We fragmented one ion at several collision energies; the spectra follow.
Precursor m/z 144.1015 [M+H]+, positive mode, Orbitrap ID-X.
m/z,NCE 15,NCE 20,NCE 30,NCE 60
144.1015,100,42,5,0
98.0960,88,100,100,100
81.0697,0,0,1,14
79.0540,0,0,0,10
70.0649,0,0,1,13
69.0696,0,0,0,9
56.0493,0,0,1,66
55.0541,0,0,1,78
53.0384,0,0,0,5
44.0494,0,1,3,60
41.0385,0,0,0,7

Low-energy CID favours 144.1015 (C7H14NO2+), whereas high-energy CID favours 98.0960 (C6H12N+).
Top-ranked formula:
C7H13NO2
So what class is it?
Organic acids and derivatives > Carboxylic acids and derivatives
SMILES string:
O=C(O)C1CCCCCN1
Name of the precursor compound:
azepane-2-carboxylic acid
